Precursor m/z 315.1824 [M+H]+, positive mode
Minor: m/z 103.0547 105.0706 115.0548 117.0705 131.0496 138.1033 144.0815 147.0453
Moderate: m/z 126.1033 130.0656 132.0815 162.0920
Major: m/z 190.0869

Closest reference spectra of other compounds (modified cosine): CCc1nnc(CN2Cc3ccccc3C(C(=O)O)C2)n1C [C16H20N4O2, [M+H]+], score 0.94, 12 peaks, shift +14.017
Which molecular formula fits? C17H22N4O2
Report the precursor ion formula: C17H23N4O2+
Identify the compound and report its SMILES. CC(C)c1nnc(CN2Cc3ccccc3C(C(=O)O)C2)n1C
Instrument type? Bruker timsTOF Pro 2
CE: 40 eV
CCS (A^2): 175.8
